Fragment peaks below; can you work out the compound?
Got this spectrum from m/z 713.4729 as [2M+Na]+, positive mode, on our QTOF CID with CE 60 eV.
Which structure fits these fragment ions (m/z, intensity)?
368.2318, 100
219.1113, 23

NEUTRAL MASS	345.2416
PRECURSOR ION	C40H62N6NaO4+
FRAGMENTS	368.2318 C20H31N3NaO2+, 219.1113 C10H16N2NaO2+
FORMULA	C20H31N3O2
RDBE	7
GROUPS	amide; urea; benzene ring
SMILES	CCc1ccc(CN(C)C(=O)NCCC(=O)N2CCCCCC2)cc1
NAME	1-[3-(azepan-1-yl)-3-oxopropyl]-3-[(4-ethylphenyl)methyl]-3-methylurea
